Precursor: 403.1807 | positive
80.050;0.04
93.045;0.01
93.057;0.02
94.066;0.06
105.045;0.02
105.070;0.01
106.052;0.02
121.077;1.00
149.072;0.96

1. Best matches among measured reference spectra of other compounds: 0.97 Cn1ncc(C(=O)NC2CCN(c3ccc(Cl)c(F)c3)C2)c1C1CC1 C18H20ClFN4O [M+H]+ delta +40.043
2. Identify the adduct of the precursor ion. [M+H]+
3. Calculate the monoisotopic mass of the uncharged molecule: 402.1726
4. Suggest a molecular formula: C20H26N4O3S
5. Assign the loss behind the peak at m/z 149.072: C12H18N2O2S
6. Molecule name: 1-(5-cyclopropyl-1-methyl-1H-pyrazole-4-carbonyl)-4-(2,5-dimethylbenzenesulfonyl)piperazine
7. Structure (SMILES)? Cc1ccc(C)c(S(=O)(=O)N2CCN(C(=O)c3cnn(C)c3C3CC3)CC2)c1
8. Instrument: Bruker timsTOF Pro 2
9. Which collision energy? 40 eV
10. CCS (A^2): 194.2
